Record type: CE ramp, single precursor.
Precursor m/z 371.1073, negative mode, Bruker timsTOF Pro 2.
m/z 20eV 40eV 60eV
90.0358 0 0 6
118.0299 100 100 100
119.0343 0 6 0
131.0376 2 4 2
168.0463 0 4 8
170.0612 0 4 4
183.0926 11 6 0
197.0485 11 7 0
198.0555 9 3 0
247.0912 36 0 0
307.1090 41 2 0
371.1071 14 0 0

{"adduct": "[M-H]-", "fragments": "307.1090 C18H15N2O3-, 197.0485 C12H7NO2-, 118.0299 C7H4NO-", "formula": "C19H20N2O4S", "smiles": "CS(=O)C1(CNC(=O)c2ccc(COc3ccccc3C#N)o2)CCC1"}
